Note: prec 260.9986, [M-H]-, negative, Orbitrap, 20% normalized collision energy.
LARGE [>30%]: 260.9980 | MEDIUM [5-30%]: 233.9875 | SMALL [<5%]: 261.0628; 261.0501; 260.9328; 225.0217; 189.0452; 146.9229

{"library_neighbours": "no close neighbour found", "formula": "C13H8Cl2N2", "precursor_ion": "C13H7Cl2N2-", "smiles": "N#CC(=Cc1ccc[nH]1)c1ccc(Cl)c(Cl)c1", "name": "ANI-7"}
